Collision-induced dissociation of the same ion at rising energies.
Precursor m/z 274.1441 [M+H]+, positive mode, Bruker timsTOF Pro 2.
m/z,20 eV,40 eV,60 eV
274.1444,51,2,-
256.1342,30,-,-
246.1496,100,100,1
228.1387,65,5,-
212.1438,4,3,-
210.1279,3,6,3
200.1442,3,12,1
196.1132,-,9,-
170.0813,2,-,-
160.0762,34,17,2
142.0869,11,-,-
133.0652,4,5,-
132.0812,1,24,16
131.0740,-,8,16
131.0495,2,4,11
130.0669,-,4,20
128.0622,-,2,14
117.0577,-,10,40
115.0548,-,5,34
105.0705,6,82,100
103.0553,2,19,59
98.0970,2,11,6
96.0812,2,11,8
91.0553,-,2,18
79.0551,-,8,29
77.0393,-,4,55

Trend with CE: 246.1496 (C15H20NO2+) dominant early, 105.0705 (C8H9+) dominant late.
1. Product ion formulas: 256.1342 C16H18NO2+; 246.1496 C15H20NO2+; 228.1387 C15H18NO+; 200.1442 C14H18N+; 160.0762 C10H10NO+; 142.0869 C7H12NO2+; 132.0812 C9H10N+; 131.0740 C9H9N+
2. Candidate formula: C16H19NO3
3. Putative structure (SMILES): CC1CN(C(=O)C2Cc3ccccc32)CC1(C)C(=O)O
